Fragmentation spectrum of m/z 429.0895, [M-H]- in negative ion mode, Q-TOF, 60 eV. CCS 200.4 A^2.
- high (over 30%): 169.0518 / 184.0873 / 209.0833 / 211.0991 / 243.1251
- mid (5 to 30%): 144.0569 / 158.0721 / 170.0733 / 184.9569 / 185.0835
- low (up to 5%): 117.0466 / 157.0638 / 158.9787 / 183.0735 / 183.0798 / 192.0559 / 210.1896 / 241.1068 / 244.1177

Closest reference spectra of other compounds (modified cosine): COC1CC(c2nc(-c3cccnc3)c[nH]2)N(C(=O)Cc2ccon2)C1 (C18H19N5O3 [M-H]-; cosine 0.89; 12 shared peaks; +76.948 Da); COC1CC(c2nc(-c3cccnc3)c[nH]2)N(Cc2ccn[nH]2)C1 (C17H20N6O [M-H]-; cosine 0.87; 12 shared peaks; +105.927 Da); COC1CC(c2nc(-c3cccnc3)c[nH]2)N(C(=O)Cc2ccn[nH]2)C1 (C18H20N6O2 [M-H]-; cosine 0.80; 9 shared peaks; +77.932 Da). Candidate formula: C21H20Cl2N4O2. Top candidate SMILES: C1(OC)CC(c2nc(-c3cccnc3)c[nH]2)N(C(=O)Cc2ccc(Cl)cc2Cl)C1. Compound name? 2-(2,4-dichlorophenyl)-1-{4-methoxy-2-[4-(pyridin-3-yl)-1H-imidazol-2-yl]pyrrolidin-1-yl}ethan-1-one.
